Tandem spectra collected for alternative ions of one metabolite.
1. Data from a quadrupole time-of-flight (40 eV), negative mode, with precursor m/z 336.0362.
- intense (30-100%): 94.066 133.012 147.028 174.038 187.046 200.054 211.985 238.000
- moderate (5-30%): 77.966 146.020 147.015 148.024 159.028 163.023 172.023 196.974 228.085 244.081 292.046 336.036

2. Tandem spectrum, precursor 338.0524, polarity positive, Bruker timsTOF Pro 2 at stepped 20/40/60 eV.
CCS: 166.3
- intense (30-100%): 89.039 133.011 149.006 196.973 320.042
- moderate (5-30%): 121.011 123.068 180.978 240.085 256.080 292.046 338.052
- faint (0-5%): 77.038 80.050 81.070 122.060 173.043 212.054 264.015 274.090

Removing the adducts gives 337.0435 from 336.0362 as [M-H]-, 337.0451 from 338.0524 as [M+H]+.
Q: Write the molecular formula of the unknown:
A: C15H15NO4S2
Q: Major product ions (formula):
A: from the [M+H]+ precursor, 320.042 C15H14NO3S2+, 292.046 C14H14NO2S2+, 196.973 C8H5O2S2+, 133.011 C8H5S+, 89.039 C7H5+
Q: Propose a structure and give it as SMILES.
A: c12ccccc1scc2S(=O)(=O)N1C2CCC1C(C(=O)O)C2
